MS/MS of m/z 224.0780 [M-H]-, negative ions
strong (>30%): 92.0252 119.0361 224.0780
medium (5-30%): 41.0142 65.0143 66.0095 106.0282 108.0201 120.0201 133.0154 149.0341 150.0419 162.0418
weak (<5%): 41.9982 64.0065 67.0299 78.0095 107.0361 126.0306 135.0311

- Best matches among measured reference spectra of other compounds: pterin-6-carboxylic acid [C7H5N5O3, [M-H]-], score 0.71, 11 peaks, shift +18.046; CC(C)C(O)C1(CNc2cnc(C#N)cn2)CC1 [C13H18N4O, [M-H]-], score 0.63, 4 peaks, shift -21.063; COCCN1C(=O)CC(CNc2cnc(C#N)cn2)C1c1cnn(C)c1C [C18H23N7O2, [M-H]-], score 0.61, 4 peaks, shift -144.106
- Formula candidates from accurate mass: C7H15NO7 (+1.9 ppm), C8H19NO2S2 (-2.0 ppm), C6H13F2N5S (-3.1 ppm), C8H14ClF2N3 (+3.8 ppm), C8H11N5O3 (-4.1 ppm)
- Molecular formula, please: C8H11N5O3
- Fragmentation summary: 150.0419 C5H4N5O-; 133.0154 C5HN4O-; 120.0201 C5H2N3O-; 119.0361 C5H3N4-; 106.0282 C4H2N4-
- Substructure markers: 41.9982 = cyanate
- Substructure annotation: alcohol; imidazole; pyrimidine
- What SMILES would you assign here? Nc1nc(=O)c2ncn(COCCO)c2[nH]1
- Name: acyclovir
- Where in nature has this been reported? Epicoccum nigrum
- MS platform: Orbitrap ID-X, MSn scans merged into one pseudo-MS2
- Energy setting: stepped or merged NCE 20/40/45/60
